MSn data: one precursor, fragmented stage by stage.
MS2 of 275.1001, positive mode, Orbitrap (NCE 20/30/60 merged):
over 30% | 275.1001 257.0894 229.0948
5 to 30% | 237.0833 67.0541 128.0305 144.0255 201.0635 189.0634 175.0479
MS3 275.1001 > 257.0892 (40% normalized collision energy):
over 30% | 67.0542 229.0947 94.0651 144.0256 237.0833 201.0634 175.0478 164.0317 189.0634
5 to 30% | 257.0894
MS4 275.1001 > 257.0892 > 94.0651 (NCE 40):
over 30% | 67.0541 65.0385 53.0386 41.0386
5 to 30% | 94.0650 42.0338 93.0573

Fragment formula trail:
C12H14F3N2O2+ -(H2O)-> C12H12F3N2O+ -(C6H4F3NO)-> C6H8N+
Adduct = [M+H]+
Formula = C12H13F3N2O2
Smiles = O=C(O)C1CCCN(c2ncccc2C(F)(F)F)C1
